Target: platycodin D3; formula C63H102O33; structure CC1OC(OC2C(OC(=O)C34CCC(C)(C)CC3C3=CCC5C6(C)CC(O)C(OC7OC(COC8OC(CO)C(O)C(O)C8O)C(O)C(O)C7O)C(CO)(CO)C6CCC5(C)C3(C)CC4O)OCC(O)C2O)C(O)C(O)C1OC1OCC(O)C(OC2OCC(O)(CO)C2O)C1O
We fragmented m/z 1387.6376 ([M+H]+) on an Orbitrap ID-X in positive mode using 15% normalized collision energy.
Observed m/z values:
{279.1077, 0.31} <C11H19O8+>, {295.1025, 0.24} <C11H19O9+>,
{309.1189, 0.25} <C12H21O9+>, {485.3257, 0.26},
{503.3377, 0.36}, {521.3469, 1.00},
{667.4039, 0.33}, {683.3948, 0.41}
